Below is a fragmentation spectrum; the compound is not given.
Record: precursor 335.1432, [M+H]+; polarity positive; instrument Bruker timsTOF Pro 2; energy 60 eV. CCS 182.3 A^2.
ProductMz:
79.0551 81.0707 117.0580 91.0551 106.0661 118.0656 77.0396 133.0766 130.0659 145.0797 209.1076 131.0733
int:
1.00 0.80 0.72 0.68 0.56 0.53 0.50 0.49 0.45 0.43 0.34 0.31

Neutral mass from [M+H]+: 335.1432 - 1.0073 = 334.1359 Da.
My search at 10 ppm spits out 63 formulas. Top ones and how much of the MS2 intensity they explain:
C14H23FN2O4S -1.0 ppm, 95%
C17H22N2O3S +2.4 ppm, 100%
C15H19FN6S -5.0 ppm, 100%
C18H15FN6 +5.1 ppm, 94%
C11H23N6O2PS +5.5 ppm, 100%
Coverage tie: C17H22N2O3S and C15H19FN6S. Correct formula C17H22N2O3S, mass error +2.4 ppm, RDBE 8.
Reading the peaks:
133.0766 C8H9N2+, loss of C9H14O3S
130.0659 C9H8N+, loss of C8H15NO3S
118.0656 C8H8N+, loss of C9H15NO3S
117.0580 C8H7N+, loss of C9H16NO3S
106.0661 C7H8N+, loss of C10H15NO3S
91.0551 C7H7+, loss of C10H16N2O3S
81.0707 C6H9+, loss of C11H14N2O3S
79.0551 C6H7+, loss of C11H16N2O3S
77.0396 C6H5+, loss of C11H18N2O3S; phenyl
Rough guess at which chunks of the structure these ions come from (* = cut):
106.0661 *Nc1ccc(C)c(*)c1
91.0551 *c1ccc(C)c(*)c1
81.0707 *C1(C)CC(=C)C1
79.0551 *C1(C)CC(=C)C1
ID: C=C1CC(C)(C(=O)Nc2ccc(C)c(N3CCCS3(=O)=O)c2)C1  FORMULA: C17H22N2O3S
